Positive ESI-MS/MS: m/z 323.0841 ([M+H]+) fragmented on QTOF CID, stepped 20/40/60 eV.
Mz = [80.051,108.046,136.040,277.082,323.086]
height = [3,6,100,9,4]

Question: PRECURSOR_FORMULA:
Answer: C15H13F2N2O4+
Question: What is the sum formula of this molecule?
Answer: C15H12F2N2O4
Question: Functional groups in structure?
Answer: carboxylic acid, amide, benzene ring, pyridine, aryl fluoride
Question: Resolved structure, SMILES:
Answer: Fc1ccc(F)cc1C(NC(=O)c1ccc(C)[nH]c1=O)C(=O)O
